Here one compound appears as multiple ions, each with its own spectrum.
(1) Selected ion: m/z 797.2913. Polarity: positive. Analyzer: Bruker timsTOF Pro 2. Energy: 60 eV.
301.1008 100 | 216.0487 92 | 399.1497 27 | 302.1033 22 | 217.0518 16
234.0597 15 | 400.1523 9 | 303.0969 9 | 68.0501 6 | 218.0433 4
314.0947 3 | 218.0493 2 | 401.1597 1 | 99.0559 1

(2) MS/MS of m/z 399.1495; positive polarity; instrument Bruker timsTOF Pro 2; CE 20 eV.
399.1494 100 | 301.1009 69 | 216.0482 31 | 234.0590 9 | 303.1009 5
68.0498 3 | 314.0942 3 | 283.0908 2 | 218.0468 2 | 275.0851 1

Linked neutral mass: 398.1420 from 797.2913 as [2M+H]+; 398.1422 from 399.1495 as [M+H]+
- Molecular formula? C20H22N4O3S
- Product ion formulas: from the [M+H]+ precursor, 301.1009 C16H17N2O2S+; 216.0482 C12H10NOS+; 68.0498 C4H6N+
- Structure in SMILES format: c1(CC)nnc(C2CC(O)CN2C(=O)c2csc(Cc3ccc(C)cc3)n2)o1
